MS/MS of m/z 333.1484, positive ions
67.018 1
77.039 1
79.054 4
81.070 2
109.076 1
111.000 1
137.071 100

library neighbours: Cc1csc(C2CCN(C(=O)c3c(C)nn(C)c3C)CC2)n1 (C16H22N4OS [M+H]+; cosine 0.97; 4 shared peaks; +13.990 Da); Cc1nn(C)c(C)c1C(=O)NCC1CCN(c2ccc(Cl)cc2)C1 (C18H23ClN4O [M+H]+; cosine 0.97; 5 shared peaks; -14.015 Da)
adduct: [M+H]+
neutral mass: 332.1404
formula: C17H21ClN4O
fragments: 137.071 C7H9N2O+, 79.054 C6H7+
smiles: Cc1nn(C)c(C)c1C(=O)NC1CCN(c2ccc(Cl)cc2)C1
instrument: Bruker timsTOF Pro 2
collision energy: 60 eV
ccs: 182.8
